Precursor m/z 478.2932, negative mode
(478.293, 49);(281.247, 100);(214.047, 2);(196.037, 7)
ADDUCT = [M-H]-
FORMULA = C23H46NO7P
FRAGMENTS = 281.247 C18H33O2-
DIAGNOSTIC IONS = 281.247 = fatty acyl carboxylate 18:1
NAME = LPE 18:1
SMILES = CCCCCCCCC=CCCCCCCCC(=O)OCC(O)COP(=O)(O)OCCN
INSTRUMENT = Orbitrap ID-X
COLLISION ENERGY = NCE 20%
